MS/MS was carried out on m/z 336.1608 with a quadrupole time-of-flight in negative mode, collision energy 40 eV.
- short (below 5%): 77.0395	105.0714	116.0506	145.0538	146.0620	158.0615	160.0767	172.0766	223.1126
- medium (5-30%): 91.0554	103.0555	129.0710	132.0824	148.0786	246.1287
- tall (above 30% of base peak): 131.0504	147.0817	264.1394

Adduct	[M-H]-
Formula	C21H23NO3
Smiles	Cc1ccccc1C1(NC(=O)CCc2ccccc2C(=O)O)CCC1
